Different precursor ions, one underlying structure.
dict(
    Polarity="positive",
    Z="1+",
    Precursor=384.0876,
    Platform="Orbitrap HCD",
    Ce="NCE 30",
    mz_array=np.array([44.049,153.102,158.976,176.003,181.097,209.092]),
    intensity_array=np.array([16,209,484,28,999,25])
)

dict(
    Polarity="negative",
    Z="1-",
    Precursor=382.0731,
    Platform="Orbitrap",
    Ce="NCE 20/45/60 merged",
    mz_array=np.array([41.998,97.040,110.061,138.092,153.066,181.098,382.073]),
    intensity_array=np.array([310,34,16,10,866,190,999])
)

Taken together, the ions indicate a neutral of 383.0803 from 384.0876 as [M+H]+, 383.0804 from 382.0731 as [M-H]-.
Formula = C17H19Cl2N3O3
Fragments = from the [M+H]+ precursor, 181.097 C9H13N2O2+, 158.976 C7H5Cl2+, 153.102 C8H13N2O+
Smiles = CC(C(=O)NCc1ccc(Cl)cc1Cl)N1C(=O)NC2(CCCC2)C1=O
